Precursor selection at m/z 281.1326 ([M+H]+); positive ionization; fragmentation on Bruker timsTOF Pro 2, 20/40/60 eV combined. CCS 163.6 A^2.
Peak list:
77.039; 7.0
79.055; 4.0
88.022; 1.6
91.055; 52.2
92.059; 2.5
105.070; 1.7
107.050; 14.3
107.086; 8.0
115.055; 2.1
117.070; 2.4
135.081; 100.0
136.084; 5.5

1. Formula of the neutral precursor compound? C14H20N2O2S
2. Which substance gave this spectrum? (4S)-N-[(2-ethoxyphenyl)methyl]-N-methyl-1,3-thiazolidine-4-carboxamide
3. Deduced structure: CCOc1ccccc1CN(C)C(=O)C1CSCN1
